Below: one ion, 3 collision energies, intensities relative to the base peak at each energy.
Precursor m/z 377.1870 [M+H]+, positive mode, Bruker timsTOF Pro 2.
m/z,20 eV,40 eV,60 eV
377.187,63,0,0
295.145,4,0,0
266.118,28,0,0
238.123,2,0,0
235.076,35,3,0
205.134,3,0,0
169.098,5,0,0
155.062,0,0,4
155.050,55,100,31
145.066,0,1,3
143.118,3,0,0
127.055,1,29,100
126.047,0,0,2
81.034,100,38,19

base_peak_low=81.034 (C5H5O+); base_peak_high=127.055 (C10H7+)
FRAGMENTS	266.118 C17H16NO2+; 235.076 C16H11O2+; 155.050 C11H7O+; 127.055 C10H7+; 81.034 C5H5O+
FORMULA	C23H24N2O3
SMILES	CN(Cc1ccco1)C(=O)C1CCN(C(=O)c2cccc3ccccc23)CC1
